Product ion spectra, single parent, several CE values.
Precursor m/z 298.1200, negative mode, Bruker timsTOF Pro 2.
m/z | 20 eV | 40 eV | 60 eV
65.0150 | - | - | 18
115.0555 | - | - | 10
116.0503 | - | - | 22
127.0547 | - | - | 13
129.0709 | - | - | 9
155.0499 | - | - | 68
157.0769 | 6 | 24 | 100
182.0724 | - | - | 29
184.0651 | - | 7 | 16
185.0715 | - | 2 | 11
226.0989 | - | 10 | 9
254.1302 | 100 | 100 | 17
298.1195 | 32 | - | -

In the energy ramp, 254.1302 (C15H16N3O-) starts as the base peak and 157.0769 (C10H9N2-) ends as it.
1. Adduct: [M-H]-
2. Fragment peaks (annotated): 254.1302 C15H16N3O-, 226.0989 C13H12N3O-, 185.0715 C11H9N2O-, 184.0651 C11H8N2O-, 182.0724 C11H8N3-, 157.0769 C10H9N2-, 65.0150 C3HN2-
3. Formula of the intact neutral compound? C16H17N3O3
4. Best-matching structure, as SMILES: Cc1ccc(-c2cc(C(=O)N3CCCC3C(=O)O)[nH]n2)cc1
